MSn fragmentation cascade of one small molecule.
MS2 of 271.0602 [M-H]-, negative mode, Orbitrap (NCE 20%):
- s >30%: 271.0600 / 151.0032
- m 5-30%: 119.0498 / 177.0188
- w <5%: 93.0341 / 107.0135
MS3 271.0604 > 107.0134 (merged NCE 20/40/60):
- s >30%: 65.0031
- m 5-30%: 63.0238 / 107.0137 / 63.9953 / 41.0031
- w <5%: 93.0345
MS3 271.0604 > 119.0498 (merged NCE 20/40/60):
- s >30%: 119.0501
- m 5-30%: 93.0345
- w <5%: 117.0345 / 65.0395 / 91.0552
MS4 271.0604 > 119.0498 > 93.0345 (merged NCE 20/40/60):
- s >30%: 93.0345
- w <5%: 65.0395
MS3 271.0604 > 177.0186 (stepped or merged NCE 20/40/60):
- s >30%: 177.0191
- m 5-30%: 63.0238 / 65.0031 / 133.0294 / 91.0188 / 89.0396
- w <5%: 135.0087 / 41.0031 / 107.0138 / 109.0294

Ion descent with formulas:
C15H11O5- -(C9H8O3)-> C6H3O2-
C15H11O5- -(C7H4O4)-> C8H7O- -(C2H2)-> C6H5O-
C15H11O5- -(C6H6O)-> C9H5O4-
1. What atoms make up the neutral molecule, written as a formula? C15H12O5
2. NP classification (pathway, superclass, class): Shikimates and Phenylpropanoids > Flavonoids
3. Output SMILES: c1cc(O)ccc1C1CC(=O)c2c(O)cc(O)cc2O1
4. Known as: naringenin
